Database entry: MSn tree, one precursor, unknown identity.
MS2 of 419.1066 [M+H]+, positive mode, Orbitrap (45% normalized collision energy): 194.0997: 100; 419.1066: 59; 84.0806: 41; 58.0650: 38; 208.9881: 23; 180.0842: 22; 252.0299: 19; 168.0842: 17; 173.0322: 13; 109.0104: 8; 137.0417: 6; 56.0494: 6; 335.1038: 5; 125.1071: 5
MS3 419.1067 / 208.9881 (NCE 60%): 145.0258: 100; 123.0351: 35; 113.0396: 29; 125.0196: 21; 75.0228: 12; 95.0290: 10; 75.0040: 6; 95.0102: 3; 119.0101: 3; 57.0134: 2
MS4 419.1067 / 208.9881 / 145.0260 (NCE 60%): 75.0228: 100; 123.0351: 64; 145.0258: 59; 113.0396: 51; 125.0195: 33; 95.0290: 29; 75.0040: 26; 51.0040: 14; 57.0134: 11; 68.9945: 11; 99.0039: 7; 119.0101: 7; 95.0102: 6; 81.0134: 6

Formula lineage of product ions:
C18H22F3N2O2S2+, minus C11H18N2S gives C7H4F3O2S+, minus O2S gives C7H4F3+
1. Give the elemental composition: C18H21F3N2O2S2
2. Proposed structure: O=S(=O)(NCCN1CCC(c2cccs2)CC1)c1ccc(C(F)(F)F)cc1
